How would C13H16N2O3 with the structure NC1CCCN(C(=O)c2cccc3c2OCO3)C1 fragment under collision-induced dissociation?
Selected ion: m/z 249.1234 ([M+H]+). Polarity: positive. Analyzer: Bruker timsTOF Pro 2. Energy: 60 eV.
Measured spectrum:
strong (>30%): 149.024 [C8H5O3+]
medium (5-30%): 91.019 [C6H3O+] 93.034 [C6H5O+] 121.029 [C7H5O2+]
weak (<5%): 65.040 [C5H5+] 77.040 [C6H5+] 119.014 [C7H3O2+]
CCS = 157.3
